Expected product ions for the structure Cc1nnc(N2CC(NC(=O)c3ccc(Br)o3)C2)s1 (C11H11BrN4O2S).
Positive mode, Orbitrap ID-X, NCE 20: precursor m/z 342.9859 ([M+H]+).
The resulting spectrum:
154.0432 | 26 C6H8N3S+; 227.9656 | 5 C8H7BrNO2+; 342.9856 | 100 C11H12BrN4O2S+
